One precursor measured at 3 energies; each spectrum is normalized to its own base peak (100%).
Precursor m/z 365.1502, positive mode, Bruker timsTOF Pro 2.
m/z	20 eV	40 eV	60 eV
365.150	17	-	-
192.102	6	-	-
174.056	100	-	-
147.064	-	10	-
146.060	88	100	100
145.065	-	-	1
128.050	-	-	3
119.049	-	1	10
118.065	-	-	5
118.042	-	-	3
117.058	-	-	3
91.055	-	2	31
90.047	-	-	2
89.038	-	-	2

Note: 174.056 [C10H8NO2+] is the top peak at low CE, replaced by 146.060 [C9H8NO+] once the energy is high.
Which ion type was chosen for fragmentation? [M+H]+
Base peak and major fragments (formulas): 174.056 C10H8NO2+; 146.060 C9H8NO+; 119.049 C8H7O+; 91.055 C7H7+
What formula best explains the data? C21H20N2O4
Suggested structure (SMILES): O=C(O)C1CN(C(=O)CN2Cc3ccccc3C2=O)CC1c1ccccc1
Name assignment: rac-(3R,4R)-1-[2-(1-oxo-2,3-dihydro-1H-isoindol-2-yl)acetyl]-4-phenylpyrrolidine-3-carboxylic acid
